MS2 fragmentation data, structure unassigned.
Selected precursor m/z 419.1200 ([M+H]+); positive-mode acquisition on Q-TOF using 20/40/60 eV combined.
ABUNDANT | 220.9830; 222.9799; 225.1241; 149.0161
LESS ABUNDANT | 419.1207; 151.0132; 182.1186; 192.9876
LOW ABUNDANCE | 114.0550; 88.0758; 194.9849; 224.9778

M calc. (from [M+H]+): 419.1200 - 1.0073 = 418.1127 Da
Mass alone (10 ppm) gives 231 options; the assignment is C21H23ClN2O3S, error +2.2 ppm, RDBE 11.
Identify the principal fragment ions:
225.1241 C11H17N2O3+, loss of C10H7ClS
220.9830 C11H6ClOS+, loss of C10H18N2O2
192.9876 C10H6ClS+, loss of C11H18N2O3
182.1186 C10H16NO2+, loss of C11H8ClNOS
114.0550 C5H8NO2+, loss of C16H16ClNOS
Fragment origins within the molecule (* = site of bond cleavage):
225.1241 *C(=O)N1CCCC(C(=O)N2CCOCC2)C1
220.9830 *C(=O)c1ccc(-c2ccc(Cl)cc2)s1
192.9876 *c1ccc(-c2ccc(Cl)cc2)s1
182.1186 *CCCC(C*)C(=O)N1CCOCC1
Annotation: C1COCCN1C(=O)C1CCCN(C(=O)c2ccc(-c3ccc(Cl)cc3)s2)C1, C21H23ClN2O3S
